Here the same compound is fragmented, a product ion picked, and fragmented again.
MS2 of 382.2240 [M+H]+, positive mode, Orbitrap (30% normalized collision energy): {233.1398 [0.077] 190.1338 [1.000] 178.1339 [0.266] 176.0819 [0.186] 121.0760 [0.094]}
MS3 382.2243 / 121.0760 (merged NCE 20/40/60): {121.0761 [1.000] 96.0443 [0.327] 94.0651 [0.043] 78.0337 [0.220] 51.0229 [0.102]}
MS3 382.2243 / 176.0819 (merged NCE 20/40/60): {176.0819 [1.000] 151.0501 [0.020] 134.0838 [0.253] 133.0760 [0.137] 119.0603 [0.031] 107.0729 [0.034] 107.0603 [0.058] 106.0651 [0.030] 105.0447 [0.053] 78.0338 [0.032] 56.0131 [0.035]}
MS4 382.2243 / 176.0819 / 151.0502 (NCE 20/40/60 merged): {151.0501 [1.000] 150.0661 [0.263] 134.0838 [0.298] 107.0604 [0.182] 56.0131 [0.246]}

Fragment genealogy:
C21H28N5O2+, minus C14H19N3O2 gives C7H9N2+
C21H28N5O2+, minus C12H18N2O gives C9H10N3O+
Give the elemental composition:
C21H27N5O2
Connectivity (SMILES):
CN1CCN(c2ccc(CNC(=O)NC3c4ccccc4CC3O)cn2)CC1
